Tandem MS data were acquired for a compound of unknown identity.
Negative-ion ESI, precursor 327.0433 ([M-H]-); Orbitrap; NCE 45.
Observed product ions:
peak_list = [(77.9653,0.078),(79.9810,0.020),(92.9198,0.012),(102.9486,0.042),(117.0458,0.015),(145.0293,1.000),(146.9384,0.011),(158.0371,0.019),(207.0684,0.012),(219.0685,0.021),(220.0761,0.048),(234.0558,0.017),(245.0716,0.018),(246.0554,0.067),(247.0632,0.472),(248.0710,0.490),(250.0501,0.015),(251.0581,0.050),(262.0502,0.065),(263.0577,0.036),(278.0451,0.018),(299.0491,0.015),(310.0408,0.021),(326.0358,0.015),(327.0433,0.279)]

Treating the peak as [M-H]- leaves a neutral of 327.0433 + 1.0073 = 328.0506 Da.
47 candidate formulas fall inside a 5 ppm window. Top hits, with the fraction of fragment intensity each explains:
C8H13F5N2O4S -3.2 ppm, 57%
C13H14Cl2N4O2 +3.6 ppm, 89%
C16H12N2O4S -3.7 ppm, 97%
The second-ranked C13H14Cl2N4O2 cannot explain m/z 77.9653, whereas C16H12N2O4S assigns it as NO2S-.
Consensus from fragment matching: C16H12N2O4S (-3.7 ppm error, RDBE 12).
Fragments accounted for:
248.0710 C16H10NO2-, loss of HNO2S
247.0632 C16H9NO2-, loss of H2NO2S
246.0554 C16H8NO2-, loss of H3NO2S
220.0761 C15H10NO-, loss of CHNO3S
77.9653 NO2S-, loss of C16H11NO2
Confirmed: NS(=O)(=O)c1ccc(NC2=CC(=O)c3ccccc3C2=O)cc1 (C16H12N2O4S).
Compound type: Benzenoids > Naphthalenes > Naphthoquinones
